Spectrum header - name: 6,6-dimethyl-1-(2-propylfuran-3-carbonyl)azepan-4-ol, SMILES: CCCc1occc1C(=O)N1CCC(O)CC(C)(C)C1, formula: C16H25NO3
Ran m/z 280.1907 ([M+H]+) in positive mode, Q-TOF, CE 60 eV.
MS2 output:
• (109.029, 1.00) = C6H5O2+
• (91.055, 0.72) = C7H7+
• (79.055, 0.66) = C6H7+
• (108.021, 0.59) = C6H4O2+
• (137.061, 0.56) = C8H9O2+
• (80.026, 0.50) = C5H4O+
• (81.034, 0.48) = C5H5O+
• (81.071, 0.43) = C6H9+
• (77.039, 0.38) = C6H5+
• (109.066, 0.29) = C7H9O+
• (95.050, 0.14) = C6H7O+
• (119.050, 0.12) = C8H7O+
• (107.050, 0.12) = C7H7O+
• (94.042, 0.08) = C6H6O+
• (108.058, 0.04) = C7H8O+
• (80.062, 0.03) = C6H8+
Ion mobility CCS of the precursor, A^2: 164.1
